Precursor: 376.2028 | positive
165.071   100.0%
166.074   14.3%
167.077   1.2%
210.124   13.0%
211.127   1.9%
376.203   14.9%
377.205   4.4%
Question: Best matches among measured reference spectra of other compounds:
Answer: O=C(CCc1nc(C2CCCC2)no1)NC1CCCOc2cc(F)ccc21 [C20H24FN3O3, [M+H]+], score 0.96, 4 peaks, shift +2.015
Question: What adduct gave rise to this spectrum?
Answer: [M+H]+
Question: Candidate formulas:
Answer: C23H25N3O2 (+2.3 ppm), C13H23F2N9O2 (+3.3 ppm), C12H25N9O5 (-6.2 ppm), C14H32F2N3O2PS (+9.1 ppm); 60 CHNOPSFCl formulas within 10 ppm
Question: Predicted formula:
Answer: C23H25N3O2
Question: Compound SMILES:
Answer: O=C(C(=O)N1CCN(C2c3ccccc3-c3ccccc32)CC1)N1CCCC1
Question: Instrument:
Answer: Bruker timsTOF Pro 2
Question: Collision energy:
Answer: 20 eV
Question: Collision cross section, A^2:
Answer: 189.2
